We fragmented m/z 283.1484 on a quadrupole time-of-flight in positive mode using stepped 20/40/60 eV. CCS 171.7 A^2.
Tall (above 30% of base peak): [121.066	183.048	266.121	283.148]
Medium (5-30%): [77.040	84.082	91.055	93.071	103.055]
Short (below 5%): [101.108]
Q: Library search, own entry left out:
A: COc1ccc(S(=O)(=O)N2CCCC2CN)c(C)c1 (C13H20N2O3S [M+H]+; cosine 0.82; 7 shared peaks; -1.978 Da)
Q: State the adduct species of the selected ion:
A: [M+H]+
Q: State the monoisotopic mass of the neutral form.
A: 282.1402
Q: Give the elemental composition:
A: C14H22N2O2S
Q: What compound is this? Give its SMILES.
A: CC(c1ccc(S(C)(=O)=O)cc1)N1CCC(N)CC1
